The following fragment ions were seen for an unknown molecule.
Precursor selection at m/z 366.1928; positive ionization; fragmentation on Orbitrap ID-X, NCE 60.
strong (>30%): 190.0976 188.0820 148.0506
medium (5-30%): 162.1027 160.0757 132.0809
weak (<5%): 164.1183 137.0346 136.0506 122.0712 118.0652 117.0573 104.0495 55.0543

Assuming [M+H]+, subtracting the adduct gives 366.1928 - 1.0073 = 365.1855 Da for the neutral.
At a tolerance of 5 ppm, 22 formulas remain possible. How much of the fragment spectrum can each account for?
C20H23N5O2 +1.0 ppm, 100%
C17H24FN5O3 -2.2 ppm, 100%
C18H28N3O3P -3.6 ppm, 100%
Equal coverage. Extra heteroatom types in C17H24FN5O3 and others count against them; C20H23N5O2 stands (+1.0 ppm, RDBE 12).
Top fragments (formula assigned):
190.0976 C10H12N3O+, loss of C10H12N2O
188.0820 C10H10N3O+, loss of C10H14N2O
162.1027 C9H12N3+, loss of C11H12N2O2
160.0757 C10H10NO+, loss of C10H14N4O
148.0506 C7H6N3O+, loss of C13H18N2O
132.0809 C9H10N+, loss of C11H14N4O2
104.0495 C7H6N+, loss of C13H18N4O2
Structural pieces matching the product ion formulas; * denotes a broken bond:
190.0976 *C(=O)Nc1ccc(N2CCCC2)nc1
188.0820 *C(=O)Nc1ccc(N2CCCC2)nc1
162.1027 *Nc1ccc(N2CCCC2)nc1
160.0757 *C1CC(=O)N(c2ccccc2)C1
The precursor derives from 3-(5-oxo-1-phenylpyrrolidin-3-yl)-1-[6-(pyrrolidin-1-yl)pyridin-3-yl]urea (C20H23N5O2), SMILES O=C(Nc1ccc(N2CCCC2)nc1)NC1CC(=O)N(c2ccccc2)C1.
